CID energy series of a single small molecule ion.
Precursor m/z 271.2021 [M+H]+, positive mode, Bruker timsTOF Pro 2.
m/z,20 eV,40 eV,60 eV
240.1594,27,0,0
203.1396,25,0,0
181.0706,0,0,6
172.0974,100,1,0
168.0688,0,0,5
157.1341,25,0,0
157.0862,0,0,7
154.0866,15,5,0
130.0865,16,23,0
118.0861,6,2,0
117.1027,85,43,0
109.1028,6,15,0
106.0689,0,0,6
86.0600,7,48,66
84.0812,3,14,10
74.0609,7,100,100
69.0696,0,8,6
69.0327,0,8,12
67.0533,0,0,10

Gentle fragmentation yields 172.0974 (C8H14NO3+) as the main ion, while stronger fragmentation makes 74.0609 (C3H8NO+) the main ion.
Q: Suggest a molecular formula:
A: C14H26N2O3
Q: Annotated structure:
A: CCC(OC1CCCC1)C(=O)N(C)CCC(=O)NC
